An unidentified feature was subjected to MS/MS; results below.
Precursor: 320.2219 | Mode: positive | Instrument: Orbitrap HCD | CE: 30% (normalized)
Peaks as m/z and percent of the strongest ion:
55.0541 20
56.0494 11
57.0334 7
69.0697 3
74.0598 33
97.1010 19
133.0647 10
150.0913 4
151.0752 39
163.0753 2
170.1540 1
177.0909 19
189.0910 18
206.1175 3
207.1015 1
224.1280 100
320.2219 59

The [M+H]+ assignment implies a neutral mass of 320.2219 - 1.0073 = 319.2146 Da.
How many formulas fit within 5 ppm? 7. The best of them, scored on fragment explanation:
C17H31F2NS +0.3 ppm, 53%
C19H29NO3 -0.4 ppm, 100%
C14H30ClN5O +2.3 ppm, 40%
Second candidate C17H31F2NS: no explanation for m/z 151.0752. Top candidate C19H29NO3: C9H11O2+.
The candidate C19H29NO3 wins on explained fragment intensity; error -0.4 ppm, RDBE 6.
Key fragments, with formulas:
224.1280 C12H18NO3+, loss of C7H12
151.0752 C9H11O2+, loss of C10H19NO
97.1010 C7H13+, loss of C12H17NO3
74.0598 C3H8NO+, loss of C16H22O2
55.0541 C4H7+, loss of C15H23NO3
Fragmentation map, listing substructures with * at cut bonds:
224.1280 *NCC(O)COc1ccc(C(=O)CC)cc1
151.0752 *Oc1ccc(C(=O)CC)cc1
97.1010 *C1CCCCCC1
74.0598 *CC(O)CN*
It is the C19H29NO3 compound drawn as CCC(=O)c1ccc(OCC(O)CNC2CCCCCC2)cc1.
